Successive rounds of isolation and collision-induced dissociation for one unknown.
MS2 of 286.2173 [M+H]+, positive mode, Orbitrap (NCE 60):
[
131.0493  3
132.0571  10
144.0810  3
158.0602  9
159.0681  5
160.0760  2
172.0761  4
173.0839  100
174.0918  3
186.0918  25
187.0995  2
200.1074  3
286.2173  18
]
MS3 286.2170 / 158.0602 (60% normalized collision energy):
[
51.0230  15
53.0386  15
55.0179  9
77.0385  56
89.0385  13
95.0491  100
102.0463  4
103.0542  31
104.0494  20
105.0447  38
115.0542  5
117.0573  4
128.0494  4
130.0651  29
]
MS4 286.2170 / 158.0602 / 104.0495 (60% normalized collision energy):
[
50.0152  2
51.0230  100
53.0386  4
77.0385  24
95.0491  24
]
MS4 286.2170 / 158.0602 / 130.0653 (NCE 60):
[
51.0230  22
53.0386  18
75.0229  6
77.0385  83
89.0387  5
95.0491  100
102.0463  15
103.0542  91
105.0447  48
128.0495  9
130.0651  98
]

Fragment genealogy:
C19H28NO+, minus C9H20 gives C10H8NO+, minus C3H2O gives C7H6N+
C19H28NO+, minus C9H20 gives C10H8NO+, minus CO gives C9H8N+
Q: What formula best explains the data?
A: C19H27NO
Q: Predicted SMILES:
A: CCCCCCCCCc1cc(=O)c2ccccc2n1C
Q: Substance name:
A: 1-Methyl-2-nonylquinolin-4(1H)-one
